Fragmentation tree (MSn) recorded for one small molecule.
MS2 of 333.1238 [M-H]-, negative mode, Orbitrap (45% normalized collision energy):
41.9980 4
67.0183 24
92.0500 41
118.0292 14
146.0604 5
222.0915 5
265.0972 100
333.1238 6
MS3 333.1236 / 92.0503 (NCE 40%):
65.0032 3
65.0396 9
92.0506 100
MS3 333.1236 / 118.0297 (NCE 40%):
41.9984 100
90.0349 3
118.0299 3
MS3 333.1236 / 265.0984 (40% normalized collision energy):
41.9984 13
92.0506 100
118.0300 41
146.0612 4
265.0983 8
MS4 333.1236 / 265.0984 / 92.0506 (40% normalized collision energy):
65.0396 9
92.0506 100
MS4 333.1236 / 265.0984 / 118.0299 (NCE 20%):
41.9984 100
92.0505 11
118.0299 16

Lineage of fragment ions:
C20H17N2O3-, minus C14H11NO3 gives C6H6N-
C20H17N2O3-, minus C13H13NO2 gives C7H4NO-
C20H17N2O3-, minus C4H4O gives C16H13N2O2-, minus C10H7NO2 gives C6H6N-
C20H17N2O3-, minus C4H4O gives C16H13N2O2-, minus C9H9NO gives C7H4NO-
1. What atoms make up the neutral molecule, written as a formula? C20H18N2O3
2. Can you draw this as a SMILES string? Cc1cc(C)cc(NC(=O)c2ccc(NC(=O)c3ccco3)cc2)c1
